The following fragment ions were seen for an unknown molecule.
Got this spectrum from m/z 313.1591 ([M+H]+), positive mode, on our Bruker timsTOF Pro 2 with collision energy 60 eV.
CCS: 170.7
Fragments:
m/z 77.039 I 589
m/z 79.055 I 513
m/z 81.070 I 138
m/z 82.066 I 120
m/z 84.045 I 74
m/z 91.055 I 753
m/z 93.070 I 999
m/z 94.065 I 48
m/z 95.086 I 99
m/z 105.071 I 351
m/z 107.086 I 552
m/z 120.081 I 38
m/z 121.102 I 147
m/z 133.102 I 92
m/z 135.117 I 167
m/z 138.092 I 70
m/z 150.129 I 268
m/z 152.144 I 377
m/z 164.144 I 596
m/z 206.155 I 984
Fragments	206.155 C13H20NO+, 164.144 C11H18N+, 152.144 C10H18N+, 107.086 C8H11+, 93.070 C7H9+, 91.055 C7H7+, 79.055 C6H7+, 77.039 C6H5+
Formula	C15H24N2O3S
Rdbe	5
Name	rac-(1R,2R,6S,7S)-4-(1-methanesulfonylazetidine-3-carbonyl)-2-methyl-4-azatricyclo[5.2.1.0,2,6]decane
Smiles	CC12CN(C(=O)C3CN(S(C)(=O)=O)C3)CC1C1CCC2C1
